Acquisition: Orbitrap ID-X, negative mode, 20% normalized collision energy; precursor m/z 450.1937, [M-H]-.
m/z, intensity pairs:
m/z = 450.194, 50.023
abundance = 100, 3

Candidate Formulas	C27H25N5O2 (+0.3 ppm), C20H35Cl2N3O4 (+1.1 ppm), C15H34FN3O9S (+2.2 ppm), C16H33ClF3N5O2S (+3.1 ppm), C15H33F3N5O3PS (+3.5 ppm); 80 CHNOPSFCl formulas within 5 ppm
Formula	C27H25N5O2
